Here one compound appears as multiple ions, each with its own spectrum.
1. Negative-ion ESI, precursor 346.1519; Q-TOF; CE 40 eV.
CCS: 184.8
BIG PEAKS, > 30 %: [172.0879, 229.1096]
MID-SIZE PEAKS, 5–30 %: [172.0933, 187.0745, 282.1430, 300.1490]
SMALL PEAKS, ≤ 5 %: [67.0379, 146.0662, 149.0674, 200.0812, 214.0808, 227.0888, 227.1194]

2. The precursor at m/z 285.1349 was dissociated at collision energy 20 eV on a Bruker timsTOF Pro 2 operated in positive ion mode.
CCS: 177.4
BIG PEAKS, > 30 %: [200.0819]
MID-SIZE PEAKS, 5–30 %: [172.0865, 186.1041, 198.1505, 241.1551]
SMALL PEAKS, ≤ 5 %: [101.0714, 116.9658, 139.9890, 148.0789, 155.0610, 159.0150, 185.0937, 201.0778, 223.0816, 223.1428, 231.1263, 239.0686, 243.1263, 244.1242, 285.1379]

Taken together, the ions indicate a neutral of 301.1537 from 346.1519 as [M+HCOO]-; 301.1542 from 285.1349 as [M+H-NH3]+.
Question: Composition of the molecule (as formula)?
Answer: C15H19N5O2
Question: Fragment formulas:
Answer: from the [M+HCOO]- precursor, 200.0812 C11H10N3O-; 172.0879 C10H10N3-
Question: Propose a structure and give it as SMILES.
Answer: CN(CCC(N)=O)C(=O)c1cccc(Nc2cnn(C)c2)c1
